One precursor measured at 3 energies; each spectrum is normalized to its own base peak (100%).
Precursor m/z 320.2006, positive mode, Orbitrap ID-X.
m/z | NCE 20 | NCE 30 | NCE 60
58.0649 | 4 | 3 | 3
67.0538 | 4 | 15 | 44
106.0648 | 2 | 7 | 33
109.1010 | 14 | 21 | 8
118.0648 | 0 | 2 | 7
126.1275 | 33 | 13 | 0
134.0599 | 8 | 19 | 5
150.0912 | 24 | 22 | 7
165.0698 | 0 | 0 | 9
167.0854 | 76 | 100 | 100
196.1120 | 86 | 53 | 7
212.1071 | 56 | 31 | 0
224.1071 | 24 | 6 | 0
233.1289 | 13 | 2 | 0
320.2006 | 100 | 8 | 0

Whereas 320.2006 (C22H26NO+) is the most intense fragment under gentle conditions, 167.0854 (C13H11+) prevails under harsh ones.
Which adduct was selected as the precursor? [M+H]+. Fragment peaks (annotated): 224.1071 C15H14NO+, 212.1071 C14H14NO+, 196.1120 C14H14N+, 167.0854 C13H11+, 150.0912 C9H12NO+, 134.0599 C8H8NO+, 126.1275 C8H16N+, 109.1010 C8H13+. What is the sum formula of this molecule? C22H25NO. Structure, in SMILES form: O=C(NCCC1=CCCCC1)C(c1ccccc1)c1ccccc1.
